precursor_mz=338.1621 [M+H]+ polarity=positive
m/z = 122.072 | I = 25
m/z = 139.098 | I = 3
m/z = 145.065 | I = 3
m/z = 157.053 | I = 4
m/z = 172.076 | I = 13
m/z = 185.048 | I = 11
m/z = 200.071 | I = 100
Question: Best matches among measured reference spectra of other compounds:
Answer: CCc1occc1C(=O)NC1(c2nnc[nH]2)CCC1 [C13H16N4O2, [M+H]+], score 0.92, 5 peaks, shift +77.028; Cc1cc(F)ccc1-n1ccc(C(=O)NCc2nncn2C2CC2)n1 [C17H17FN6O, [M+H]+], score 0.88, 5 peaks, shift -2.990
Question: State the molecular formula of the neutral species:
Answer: C18H19N5O2
Question: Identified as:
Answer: 4-(3-methoxyphenyl)-N-{2-[(pyrimidin-2-yl)amino]ethyl}-1H-pyrrole-3-carboxamide
Question: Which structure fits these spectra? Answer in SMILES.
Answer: COc1cccc(-c2c[nH]cc2C(=O)NCCNc2ncccn2)c1
Question: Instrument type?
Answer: Bruker timsTOF Pro 2
Question: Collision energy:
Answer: 40 eV
Question: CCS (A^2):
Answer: 182.9
